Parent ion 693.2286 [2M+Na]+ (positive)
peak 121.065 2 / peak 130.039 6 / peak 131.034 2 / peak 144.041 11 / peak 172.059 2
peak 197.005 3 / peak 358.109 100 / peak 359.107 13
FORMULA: C17H21NO4S
FRAGMENTS: 358.109 C17H21NNaO4S+; 144.041 C7H7NNaO+; 130.039 C7H7NaO+
GROUPS: phenol, methoxy, aniline nitrogen, sulfonamide, benzene ring
SMILES: COc1ccccc1S(=O)(=O)N(CC(C)C)c1cccc(O)c1
NAME: N-(3-hydroxyphenyl)-2-methoxy-N-(2-methylpropyl)benzene-1-sulfonamide
INSTRUMENT: Bruker timsTOF Pro 2
COLLISION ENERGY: 60 eV
CCS: 251.2
